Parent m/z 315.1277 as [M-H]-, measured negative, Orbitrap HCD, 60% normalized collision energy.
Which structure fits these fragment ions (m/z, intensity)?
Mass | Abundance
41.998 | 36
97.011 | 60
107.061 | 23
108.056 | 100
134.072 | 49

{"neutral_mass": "316.1358", "precursor_ion": "C16H19N4OS-", "formula": "C16H20N4OS", "groups": "amide; aniline nitrogen; piperidine; thiophene; pyrimidine", "smiles": "Cc1csc(C(=O)N2CCC(Nc3cc(C)ncn3)CC2)c1", "name": "6-methyl-N-[1-(4-methylthiophene-2-carbonyl)piperidin-4-yl]pyrimidin-4-amine"}
